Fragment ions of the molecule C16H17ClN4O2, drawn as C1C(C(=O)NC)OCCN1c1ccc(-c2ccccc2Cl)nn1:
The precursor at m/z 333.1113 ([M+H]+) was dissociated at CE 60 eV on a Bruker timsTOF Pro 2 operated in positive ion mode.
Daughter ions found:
High (above 30% of base peak): 111.0002 149.0161 189.0219 218.0484
Mid (5-30%): 138.0113 155.0611 156.0683 230.0484 232.0548
CCS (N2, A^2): 176.3
